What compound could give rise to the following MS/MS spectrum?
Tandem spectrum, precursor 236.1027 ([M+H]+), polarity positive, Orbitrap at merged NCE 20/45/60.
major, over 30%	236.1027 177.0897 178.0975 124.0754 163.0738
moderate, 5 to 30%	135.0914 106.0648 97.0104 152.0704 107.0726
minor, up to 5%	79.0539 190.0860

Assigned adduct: [M+H]+. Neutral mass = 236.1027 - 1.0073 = 235.0954 Da.
Exam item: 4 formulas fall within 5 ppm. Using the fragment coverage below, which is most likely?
C9H15F2N3S -0.2 ppm, 17%
C11H13N3O3 -1.1 ppm, 96%
C6H14ClN7O +2.5 ppm, 63%
C6H13F4N3O2 +4.4 ppm, 0%
Assigned: C11H13N3O3; ppm error -1.1; rings + double bonds 7.
Peak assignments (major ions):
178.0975 C9H12N3O+, loss of C2H2O2
177.0897 C9H11N3O+, loss of C2H3O2
163.0738 C8H9N3O+, loss of C3H5O2
Proposed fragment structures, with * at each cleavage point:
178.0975 *Oc1nn(C)c2nc(C)cc(C)c12
177.0897 *Oc1nn(C)c2nc(C)cc(C)c12
Hence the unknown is Cc1cc(C)c2c(OCC(=O)O)nn(C)c2n1, corresponding to C11H13N3O3.
